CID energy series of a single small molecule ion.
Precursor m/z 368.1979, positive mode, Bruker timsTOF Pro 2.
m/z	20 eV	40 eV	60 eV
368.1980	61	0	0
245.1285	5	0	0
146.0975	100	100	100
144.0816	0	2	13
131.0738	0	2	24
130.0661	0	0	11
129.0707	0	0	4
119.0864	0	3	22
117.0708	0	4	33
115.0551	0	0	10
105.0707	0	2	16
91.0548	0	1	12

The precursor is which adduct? [M+H]+
Write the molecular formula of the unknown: C21H25N3O3
Putative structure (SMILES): COc1cccc(NC(=O)CN(C)C(=O)CN2CCc3ccccc3C2)c1
